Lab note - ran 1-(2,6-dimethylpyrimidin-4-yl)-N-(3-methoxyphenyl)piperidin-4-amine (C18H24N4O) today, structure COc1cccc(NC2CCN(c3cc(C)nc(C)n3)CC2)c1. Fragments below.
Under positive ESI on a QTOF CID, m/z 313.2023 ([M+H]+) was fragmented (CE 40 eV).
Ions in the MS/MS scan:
+, ≤ 5 %: 122.0842 / 123.0797 / 124.0870 / 161.0960 / 188.1185
++, 5–30 %: 108.0686 / 109.0762 / 148.0857 / 149.0953 / 162.1015 / 163.1090 / 174.1016 / 176.1158
+++, > 30 %: 136.0876 / 190.1349 / 313.2028
